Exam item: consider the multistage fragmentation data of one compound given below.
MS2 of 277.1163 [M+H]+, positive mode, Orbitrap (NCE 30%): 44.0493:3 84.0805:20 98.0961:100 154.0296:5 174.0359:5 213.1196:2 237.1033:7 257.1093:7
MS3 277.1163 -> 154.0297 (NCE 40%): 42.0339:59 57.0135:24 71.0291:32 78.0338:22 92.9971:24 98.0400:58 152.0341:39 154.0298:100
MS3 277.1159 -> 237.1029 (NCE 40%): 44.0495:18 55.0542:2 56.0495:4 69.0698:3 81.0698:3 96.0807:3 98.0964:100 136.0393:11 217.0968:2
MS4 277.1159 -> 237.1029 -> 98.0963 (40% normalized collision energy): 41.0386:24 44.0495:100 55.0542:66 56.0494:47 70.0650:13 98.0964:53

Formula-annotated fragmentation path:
C12H16F3N2O2+ -(C5H11F2N)-> C7H5FNO2+
C12H16F3N2O2+ -(F2H2)-> C12H14FN2O2+ -(C6H2FNO2)-> C6H12N+
Elemental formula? C12H15F3N2O2. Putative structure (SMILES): O=C(O)c1cn(CC2CCCCN2)cc1C(F)(F)F.
